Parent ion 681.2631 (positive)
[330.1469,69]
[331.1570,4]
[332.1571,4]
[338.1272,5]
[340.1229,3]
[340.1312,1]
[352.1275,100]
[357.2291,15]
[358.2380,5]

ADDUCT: [2M+Na]+
NEUTRAL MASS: 329.1376
FORMULA: C17H19N3O4
INSTRUMENT: Bruker timsTOF Pro 2
COLLISION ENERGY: 20 eV
CCS: 242.0
